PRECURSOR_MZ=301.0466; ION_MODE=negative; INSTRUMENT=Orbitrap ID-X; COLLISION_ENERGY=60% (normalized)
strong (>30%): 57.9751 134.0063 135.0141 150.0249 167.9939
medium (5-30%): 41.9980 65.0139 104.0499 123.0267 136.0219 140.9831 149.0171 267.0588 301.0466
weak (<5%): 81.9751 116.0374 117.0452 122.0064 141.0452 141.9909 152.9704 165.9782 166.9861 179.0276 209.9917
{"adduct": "[M-H]-", "candidate_formulas": "C10H14F4N2S2 (+1.4 ppm), C15H14N2OS2 (-2.9 ppm), C9H13F3N2O4S (-3.1 ppm), C11H11FN2O7 (-3.8 ppm); 33 CHNOPSFCl formulas within 5 ppm", "formula": "C15H14N2OS2", "precursor_ion": "C15H13N2OS2-", "rdbe": "10", "smiles": "Cc1sc2[nH]c(=S)n(Cc3ccccc3)c(=O)c2c1C"}
